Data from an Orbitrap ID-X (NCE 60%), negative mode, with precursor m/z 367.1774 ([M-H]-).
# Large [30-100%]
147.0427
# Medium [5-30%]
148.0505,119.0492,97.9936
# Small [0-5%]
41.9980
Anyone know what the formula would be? C20H24N4O3. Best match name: N-(tert-butyl)-2-(4-{[(2-oxo-2,3-dihydro-1H-benzimidazol-5-yl)amino]methyl}phenoxy)acetamide. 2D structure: CC(C)(C)NC(=O)COc1ccc(CNc2ccc3[nH]c(=O)[nH]c3c2)cc1.
